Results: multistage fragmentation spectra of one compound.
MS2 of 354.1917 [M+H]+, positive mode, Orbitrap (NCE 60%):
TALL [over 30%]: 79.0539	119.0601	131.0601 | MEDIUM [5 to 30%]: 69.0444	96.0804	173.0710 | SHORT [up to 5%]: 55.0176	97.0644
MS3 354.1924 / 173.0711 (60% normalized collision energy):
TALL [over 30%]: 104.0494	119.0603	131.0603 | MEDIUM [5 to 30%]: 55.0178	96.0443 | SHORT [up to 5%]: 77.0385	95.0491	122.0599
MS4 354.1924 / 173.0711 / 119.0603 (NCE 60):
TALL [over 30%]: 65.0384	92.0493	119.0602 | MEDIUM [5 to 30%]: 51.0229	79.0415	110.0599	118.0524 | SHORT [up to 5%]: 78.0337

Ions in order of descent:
C19H24N5O2+, minus C9H15N3O gives C10H9N2O+, minus C3H2O gives C7H7N2+
1. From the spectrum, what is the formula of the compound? C19H23N5O2
2. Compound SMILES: c1cn(CCC(=O)NC2CC(Cn3cccn3)CC2O)c2ncccc12
